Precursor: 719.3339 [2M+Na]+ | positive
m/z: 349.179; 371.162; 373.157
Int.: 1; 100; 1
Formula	C15H28N2O5S
Instrument	Bruker timsTOF Pro 2
Collision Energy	40 eV
Ccs	261.0
